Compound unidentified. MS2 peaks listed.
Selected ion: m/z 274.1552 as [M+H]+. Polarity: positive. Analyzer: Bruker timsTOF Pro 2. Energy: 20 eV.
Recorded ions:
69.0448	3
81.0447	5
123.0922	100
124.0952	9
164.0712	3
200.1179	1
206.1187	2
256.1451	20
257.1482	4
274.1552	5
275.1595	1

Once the [M+H]+ adduct is accounted for, M = 274.1552 - 1.0073 = 273.1479 Da.
Candidates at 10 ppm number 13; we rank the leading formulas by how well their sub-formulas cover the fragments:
C15H19N3O2 +0.7 ppm, 89%
C8H19N9S -1.8 ppm, 76%
C8H16FN9O +6.4 ppm, 73%
C10H20ClN7 +3.9 ppm, 72%
C13H18F3N3 +9.7 ppm, 72%
Evidence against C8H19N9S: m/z 256.1451 is matched only by C15H18N3O+ from C15H19N3O2.
Consensus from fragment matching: C15H19N3O2 (+0.7 ppm error, RDBE 8).
Major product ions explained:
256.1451 C15H18N3O+, loss of water (H2O)
164.0712 C9H10NO2+, loss of C6H10N2
123.0922 C7H11N2+, loss of C8H9NO2
81.0447 C4H5N2+, loss of C11H15NO2
Fragment-to-structure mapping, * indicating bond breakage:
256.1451 *C(=O)c1cc(C)cc(NC(C)CCn2cccn2)c1
123.0922 *C(C)CCn1cccn1
81.0447 *Cn1cccn1
With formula C15H19N3O2, the structure that explains the spectrum is Cc1cc(NC(C)CCn2cccn2)cc(C(=O)O)c1.
